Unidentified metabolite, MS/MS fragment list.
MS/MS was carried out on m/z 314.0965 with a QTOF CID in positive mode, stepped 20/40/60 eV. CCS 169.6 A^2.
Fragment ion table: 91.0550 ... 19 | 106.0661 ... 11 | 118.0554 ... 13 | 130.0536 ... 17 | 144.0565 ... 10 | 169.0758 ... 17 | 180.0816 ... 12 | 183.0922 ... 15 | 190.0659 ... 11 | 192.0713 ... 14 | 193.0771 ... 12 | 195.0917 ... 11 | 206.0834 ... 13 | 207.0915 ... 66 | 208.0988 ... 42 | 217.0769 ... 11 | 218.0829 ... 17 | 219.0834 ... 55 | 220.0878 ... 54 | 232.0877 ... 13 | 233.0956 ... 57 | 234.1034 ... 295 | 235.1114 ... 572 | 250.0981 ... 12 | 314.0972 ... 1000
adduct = [M+H]+
neutral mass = 313.0885
precursor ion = C16H16N3O2S+
formula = C16H15N3O2S
groups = sulfone, aniline nitrogen, benzene ring, pyrimidine
smiles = Cc1cccc(Nc2ncnc3ccc(S(C)(=O)=O)cc23)c1
